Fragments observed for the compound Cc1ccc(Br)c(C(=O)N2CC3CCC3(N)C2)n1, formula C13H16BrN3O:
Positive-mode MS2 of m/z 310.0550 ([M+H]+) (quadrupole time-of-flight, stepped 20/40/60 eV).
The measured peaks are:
mz,intensity
249.9981,999
292.0448,873
169.9609,593
310.0553,418
197.9562,171
91.0420,117
142.9501,110
143.0612,105
226.9822,103
196.9720,98
CCS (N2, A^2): 158.6
